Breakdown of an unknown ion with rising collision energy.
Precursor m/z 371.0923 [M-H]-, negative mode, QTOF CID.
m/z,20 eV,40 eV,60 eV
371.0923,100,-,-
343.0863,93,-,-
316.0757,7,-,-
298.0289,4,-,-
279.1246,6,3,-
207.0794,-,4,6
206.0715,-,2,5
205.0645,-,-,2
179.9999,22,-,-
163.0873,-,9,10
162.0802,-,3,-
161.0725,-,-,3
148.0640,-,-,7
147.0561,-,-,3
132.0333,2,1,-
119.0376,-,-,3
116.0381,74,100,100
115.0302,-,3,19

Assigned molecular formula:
C16H16N6O3S
Top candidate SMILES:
CN(C)C(=O)c1ccc(NS(=O)(=O)c2cccc(-n3cnnn3)c2)cc1
Any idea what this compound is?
N,N-dimethyl-4-[3-(1H-1,2,3,4-tetrazol-1-yl)benzenesulfonamido]benzamide
